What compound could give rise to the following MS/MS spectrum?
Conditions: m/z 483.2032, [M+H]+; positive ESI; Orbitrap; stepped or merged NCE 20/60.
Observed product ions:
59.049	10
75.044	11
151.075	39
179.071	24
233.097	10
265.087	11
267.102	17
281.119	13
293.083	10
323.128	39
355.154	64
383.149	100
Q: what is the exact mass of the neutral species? 482.1941
Which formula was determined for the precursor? C27H31O8+
Give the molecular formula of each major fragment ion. 383.149 C22H23O6+, 355.154 C21H23O5+, 323.128 C20H19O4+
Fragment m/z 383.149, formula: C22H23O6+
To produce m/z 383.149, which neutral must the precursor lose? C5H8O2
From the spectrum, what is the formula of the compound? C27H30O8
Q: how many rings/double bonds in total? 13
What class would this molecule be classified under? Phenylpropanoids and polyketides > Tannins > Hydrolyzable tannins
Biosynthetic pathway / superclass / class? Shikimates and Phenylpropanoids / Lignans / Dibenzocyclooctadienes lignans
Functional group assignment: ester, ketone, methoxy, benzene ring
Structural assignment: CC=C(C)C(=O)OC1c2cc3c(c4c2C2(CO4)C(=O)C(OC)=C(OC)C=C2CC(C)C1C)OCO3
Identify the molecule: Heteroclitin D
